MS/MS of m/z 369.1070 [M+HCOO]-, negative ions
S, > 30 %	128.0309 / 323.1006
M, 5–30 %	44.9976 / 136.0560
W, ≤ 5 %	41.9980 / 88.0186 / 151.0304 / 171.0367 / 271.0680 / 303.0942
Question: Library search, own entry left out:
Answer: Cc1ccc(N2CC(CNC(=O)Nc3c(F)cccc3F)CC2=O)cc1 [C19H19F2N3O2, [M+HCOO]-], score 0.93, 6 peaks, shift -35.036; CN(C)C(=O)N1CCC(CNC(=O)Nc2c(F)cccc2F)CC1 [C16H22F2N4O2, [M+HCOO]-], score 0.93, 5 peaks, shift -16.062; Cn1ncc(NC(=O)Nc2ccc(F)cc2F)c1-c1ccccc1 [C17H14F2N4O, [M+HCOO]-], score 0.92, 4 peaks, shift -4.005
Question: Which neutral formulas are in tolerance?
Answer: C7H17F4N6O2P (+0.4 ppm), C16H15F3N2O2 (+0.7 ppm), C13H16F4N2O3 (-2.8 ppm); 34 CHNOPSFCl formulas within 5 ppm
Question: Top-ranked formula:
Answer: C16H15F3N2O2
Question: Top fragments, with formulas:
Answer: 323.1006 C16H14F3N2O2-; 303.0942 C16H13F2N2O2-; 41.9980 CNO-
Question: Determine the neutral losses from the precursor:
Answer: CH2O2 (formic acid from the adduct) to 323.1006
Question: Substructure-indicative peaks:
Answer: 41.9980 = cyanate
Question: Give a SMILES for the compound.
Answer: COC(CNC(=O)Nc1c(F)cccc1F)c1cccc(F)c1
Question: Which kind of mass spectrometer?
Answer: Orbitrap ID-X
Question: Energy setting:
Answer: merged NCE 15/20/60
